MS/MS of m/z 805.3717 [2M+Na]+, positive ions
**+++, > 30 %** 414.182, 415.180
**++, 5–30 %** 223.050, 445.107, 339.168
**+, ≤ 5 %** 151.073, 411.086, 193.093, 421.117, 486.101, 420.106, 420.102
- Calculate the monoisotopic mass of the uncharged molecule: 391.1896
- What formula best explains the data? C23H25N3O3
- Main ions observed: 223.050 C13H7N2O2+
- SMILES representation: O=C(CCc1nc2ccccc2c(=O)[nH]1)N1CCC(COc2ccccc2)CC1
- Which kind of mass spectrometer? Bruker timsTOF Pro 2
- Collision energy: stepped 20/40/60 eV
